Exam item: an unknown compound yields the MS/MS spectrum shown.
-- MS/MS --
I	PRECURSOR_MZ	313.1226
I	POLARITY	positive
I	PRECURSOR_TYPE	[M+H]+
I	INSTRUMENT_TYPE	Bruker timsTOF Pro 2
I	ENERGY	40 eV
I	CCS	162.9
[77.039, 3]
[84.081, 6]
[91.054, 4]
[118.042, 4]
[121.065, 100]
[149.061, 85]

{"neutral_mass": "312.1144", "precursor_ion": "C14H21N2O4S+", "fragments": "149.061 C9H9O2+, 121.065 C8H9O+, 84.081 C5H10N+", "formula": "C14H20N2O4S", "smiles": "COC(=O)c1ccc(CNS(=O)(=O)N2CCCCC2)cc1"}
